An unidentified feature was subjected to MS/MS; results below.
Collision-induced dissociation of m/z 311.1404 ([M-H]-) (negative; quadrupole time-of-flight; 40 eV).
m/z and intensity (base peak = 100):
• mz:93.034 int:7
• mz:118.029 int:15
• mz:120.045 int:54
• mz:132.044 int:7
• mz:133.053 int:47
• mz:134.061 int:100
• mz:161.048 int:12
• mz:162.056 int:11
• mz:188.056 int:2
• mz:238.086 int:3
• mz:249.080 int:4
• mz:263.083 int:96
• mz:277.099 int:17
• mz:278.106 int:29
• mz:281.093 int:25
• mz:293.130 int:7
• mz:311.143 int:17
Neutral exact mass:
312.1474
Q: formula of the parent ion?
C18H19N2O3-
Fragmentation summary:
281.093 C16H13N2O3-, 278.106 C17H14N2O2-, 277.099 C17H13N2O2-, 263.083 C16H11N2O2-, 134.061 C8H8NO-, 133.053 C8H7NO-, 120.045 C7H6NO-, 118.029 C7H4NO-
Suggest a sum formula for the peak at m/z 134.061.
C8H8NO-
Q: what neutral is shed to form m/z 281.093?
C2H6
Neutral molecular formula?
C18H20N2O3
Total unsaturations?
10
Which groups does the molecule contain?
amide, methoxy, benzene ring, pyridine
Suggested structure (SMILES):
COc1ccc(CN(C)C(=O)c2cc3c([nH]c2=O)CCC3)cc1
